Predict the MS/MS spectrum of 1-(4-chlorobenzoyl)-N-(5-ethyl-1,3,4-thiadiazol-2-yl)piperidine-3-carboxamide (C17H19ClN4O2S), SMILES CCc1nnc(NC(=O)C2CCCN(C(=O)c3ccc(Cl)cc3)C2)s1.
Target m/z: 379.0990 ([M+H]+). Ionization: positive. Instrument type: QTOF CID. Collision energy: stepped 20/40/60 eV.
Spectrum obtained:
strong: 138.995 / 379.100. medium: 111.000 / 130.044 / 222.069 / 250.063.
